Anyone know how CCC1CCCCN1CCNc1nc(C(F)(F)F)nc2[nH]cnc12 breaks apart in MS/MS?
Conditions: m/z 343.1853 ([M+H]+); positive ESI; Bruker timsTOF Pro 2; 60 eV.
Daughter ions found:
92.0302 (11), 118.0408 (6), 119.0361 (68, C5H3N4+), 137.0274 (6), 140.1444 (6, C9H18N+), 145.0520 (38, C7H5N4+), 156.0381 (6), 157.0331 (27), 160.0625 (55, C7H6N5+), 163.0427 (13), 169.0331 (9, C6H3F2N4+), 170.0471 (7, C8H4N5+), 183.0487 (73, C7H5F2N4+), 190.0531 (31, C8H5FN5+), 210.0595 (94, C8H6F2N5+), 230.0658 (100, C8H7F3N5+)
CCS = 171.2
